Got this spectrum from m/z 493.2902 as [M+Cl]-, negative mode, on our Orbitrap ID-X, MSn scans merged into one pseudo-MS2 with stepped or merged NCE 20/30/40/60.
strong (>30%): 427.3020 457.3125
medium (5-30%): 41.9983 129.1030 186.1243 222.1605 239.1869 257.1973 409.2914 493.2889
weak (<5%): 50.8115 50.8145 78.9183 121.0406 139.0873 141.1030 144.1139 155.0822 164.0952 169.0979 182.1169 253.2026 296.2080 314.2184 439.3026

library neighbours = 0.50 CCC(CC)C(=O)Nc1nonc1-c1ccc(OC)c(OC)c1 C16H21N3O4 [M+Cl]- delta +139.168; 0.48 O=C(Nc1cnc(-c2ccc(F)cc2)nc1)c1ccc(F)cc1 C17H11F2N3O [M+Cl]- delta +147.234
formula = C21H42N6O5
precursor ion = C21H42ClN6O5-
fragments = 457.3125 C21H41N6O5-, 427.3020 C20H39N6O4-, 239.1869 C12H23N4O-
neutral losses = ClH (hydrogen chloride) to 457.3125
diagnostic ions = 41.9983 = cyanate
name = LSKL, Inhibitor of Thrombospondin (TSP-1)
smiles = CC(C)CC(N)C(=O)NC(CO)C(=O)NC(CCCCN)C(=O)NC(CC(C)C)C(N)=O
